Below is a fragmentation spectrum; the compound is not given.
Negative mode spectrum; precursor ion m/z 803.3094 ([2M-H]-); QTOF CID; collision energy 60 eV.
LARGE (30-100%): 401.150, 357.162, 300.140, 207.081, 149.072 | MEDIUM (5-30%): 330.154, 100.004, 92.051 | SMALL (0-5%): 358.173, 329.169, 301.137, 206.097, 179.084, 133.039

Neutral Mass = 402.1580
Precursor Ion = C48H43N4O8-
Fragments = 401.150 C24H21N2O4-; 357.162 C23H21N2O2-; 300.140 C21H18NO-
Formula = C24H22N2O4
Rdbe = 15
Groups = carboxylic acid, amide, benzene ring
Smiles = O=C(O)CNC(=O)c1ccc(NC(=O)c2ccccc2CCc2ccccc2)cc1
